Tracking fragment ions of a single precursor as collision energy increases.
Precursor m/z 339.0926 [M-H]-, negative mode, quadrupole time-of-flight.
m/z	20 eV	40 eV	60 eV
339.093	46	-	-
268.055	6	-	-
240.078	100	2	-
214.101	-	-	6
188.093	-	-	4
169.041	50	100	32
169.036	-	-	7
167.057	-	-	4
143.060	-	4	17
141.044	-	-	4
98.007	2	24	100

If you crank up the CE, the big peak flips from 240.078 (C13H10N3O2-) to 98.007 (C4H4NS-).
fragments: 240.078 C13H10N3O2-, 169.041 C10H5N2O-, 98.007 C4H4NS-
formula: C17H16N4O2S
smiles: c12ccccc1c(C(=O)NCC)cc(NC(=O)c1cnc(C)s1)n2
